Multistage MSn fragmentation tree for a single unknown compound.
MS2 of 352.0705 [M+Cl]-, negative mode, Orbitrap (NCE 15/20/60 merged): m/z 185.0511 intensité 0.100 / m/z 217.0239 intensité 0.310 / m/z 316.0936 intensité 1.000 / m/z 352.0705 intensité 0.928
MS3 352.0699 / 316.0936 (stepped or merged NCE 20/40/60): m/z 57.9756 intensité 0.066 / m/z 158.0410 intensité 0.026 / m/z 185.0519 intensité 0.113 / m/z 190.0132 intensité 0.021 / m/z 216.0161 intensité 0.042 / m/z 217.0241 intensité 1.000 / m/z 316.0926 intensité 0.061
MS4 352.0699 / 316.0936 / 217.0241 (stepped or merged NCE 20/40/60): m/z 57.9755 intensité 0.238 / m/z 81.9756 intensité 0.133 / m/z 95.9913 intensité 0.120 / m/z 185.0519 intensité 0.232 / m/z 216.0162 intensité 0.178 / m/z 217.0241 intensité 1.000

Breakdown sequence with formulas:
C16H16ClFN3OS-, minus ClH gives C16H15FN3OS-, minus C5H9NO gives C11H6FN2S-
FORMULA	C16H16FN3OS
SMILES	CC(C)(C)NC(=O)c1csc2nc(-c3ccc(F)cc3)cn12
